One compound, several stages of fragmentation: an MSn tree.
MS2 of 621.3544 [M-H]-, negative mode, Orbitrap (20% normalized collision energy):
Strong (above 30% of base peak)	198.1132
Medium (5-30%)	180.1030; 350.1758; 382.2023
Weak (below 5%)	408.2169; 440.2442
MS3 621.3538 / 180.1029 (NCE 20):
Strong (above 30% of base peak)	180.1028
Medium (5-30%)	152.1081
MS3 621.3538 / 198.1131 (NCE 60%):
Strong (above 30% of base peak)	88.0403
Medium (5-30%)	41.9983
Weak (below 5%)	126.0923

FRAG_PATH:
C36H49N2O7-, minus C26H35NO5 gives C10H14NO2-
C36H49N2O7-, minus C26H33NO4 gives C10H16NO3-
Q: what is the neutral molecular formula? C36H50N2O7. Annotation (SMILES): Oc1cc2cc(c1)NC(=O)CC(OC)C=CC=CC=CCC(OC(=O)C(C)NC(=O)C1CCCCC1)C(C)C(O)C(C)=CCC2. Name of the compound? Trienomycin A.
